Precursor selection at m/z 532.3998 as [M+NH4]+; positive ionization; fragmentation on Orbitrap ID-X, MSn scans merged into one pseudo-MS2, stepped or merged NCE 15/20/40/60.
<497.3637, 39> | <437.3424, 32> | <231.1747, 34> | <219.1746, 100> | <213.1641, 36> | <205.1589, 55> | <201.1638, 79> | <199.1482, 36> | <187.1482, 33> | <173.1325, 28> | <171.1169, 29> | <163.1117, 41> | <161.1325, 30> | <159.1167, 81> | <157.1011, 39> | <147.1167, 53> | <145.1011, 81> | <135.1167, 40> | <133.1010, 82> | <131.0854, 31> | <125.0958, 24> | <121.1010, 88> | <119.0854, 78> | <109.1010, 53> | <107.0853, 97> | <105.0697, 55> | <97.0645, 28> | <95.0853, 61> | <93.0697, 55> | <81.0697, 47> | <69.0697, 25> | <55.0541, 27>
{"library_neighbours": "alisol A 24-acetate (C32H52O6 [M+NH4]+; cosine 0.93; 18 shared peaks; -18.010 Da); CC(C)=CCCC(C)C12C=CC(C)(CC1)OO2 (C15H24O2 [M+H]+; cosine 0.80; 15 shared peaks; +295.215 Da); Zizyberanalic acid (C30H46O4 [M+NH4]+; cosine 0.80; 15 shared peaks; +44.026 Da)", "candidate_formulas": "C32H50O5 (+0.3 ppm), C25H48ClFN8 (-2.9 ppm), C20H48ClFN10O2 (+5.0 ppm); 35 CHNOPSFCl formulas within 5 ppm", "formula": "C32H50O5", "fragments": "219.1746 C15H23O+, 201.1638 C15H21+, 159.1167 C12H15+, 145.1011 C11H13+, 133.1010 C10H13+, 121.1010 C9H13+, 119.0854 C9H11+, 107.0853 C8H11+", "class": "Prenol lipids / Triterpenoids", "groups": "ester; ketone; alcohol; epoxide; steroid-type tetracycle", "name": "Alisol B 23-acetate", "smiles": "C(CC(C)C1=C2CC(O)C3C4(C)CCC(=O)C(C)(C)C4CCC3(C)C2(C)CC1)(OC(C)=O)C1OC1(C)C", "reported_from": "Alisma plantago-aquatica, Alisma lanceolatum"}
